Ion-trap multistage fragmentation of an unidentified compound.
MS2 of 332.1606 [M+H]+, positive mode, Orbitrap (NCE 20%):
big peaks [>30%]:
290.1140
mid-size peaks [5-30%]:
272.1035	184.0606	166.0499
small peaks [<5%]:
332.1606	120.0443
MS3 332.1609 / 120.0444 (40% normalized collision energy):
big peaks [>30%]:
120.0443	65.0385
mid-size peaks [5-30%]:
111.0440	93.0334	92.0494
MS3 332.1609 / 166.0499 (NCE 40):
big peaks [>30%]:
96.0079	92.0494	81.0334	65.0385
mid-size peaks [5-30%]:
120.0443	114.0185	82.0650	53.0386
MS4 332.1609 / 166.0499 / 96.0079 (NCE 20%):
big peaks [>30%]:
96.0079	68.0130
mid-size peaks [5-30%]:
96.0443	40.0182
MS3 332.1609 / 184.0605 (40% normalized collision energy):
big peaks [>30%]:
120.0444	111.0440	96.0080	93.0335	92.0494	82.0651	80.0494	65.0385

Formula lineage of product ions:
C17H22N3O4+, minus C10H16N2O3 gives C7H6NO+
C17H22N3O4+, minus C9H14N2O gives C8H8NO3+, minus C4H6O gives C4H2NO2+
Q: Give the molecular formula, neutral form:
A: C17H21N3O4
Q: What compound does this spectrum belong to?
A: 5-(oxolan-2-yl)-N-{[2-(propan-2-yloxy)pyridin-4-yl]methyl}-1,3-oxazole-4-carboxamide
Q: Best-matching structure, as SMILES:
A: CC(C)Oc1cc(CNC(=O)c2ncoc2C2CCCO2)ccn1
